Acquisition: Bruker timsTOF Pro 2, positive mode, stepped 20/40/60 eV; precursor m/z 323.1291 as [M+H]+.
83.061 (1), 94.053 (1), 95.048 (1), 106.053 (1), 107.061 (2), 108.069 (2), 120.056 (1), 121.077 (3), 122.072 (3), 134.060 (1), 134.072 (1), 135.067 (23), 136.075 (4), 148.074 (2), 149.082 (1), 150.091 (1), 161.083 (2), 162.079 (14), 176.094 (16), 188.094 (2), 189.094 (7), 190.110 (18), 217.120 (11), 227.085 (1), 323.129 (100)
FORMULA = C13H18N6O2S
FRAGMENTS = 217.120 C10H13N6+, 190.110 C9H12N5+, 176.094 C8H10N5+, 162.079 C7H8N5+, 135.067 C6H7N4+
SMILES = Cc1nnc2ccc(N3CCN(S(=O)(=O)C4CC4)CC3)nn12
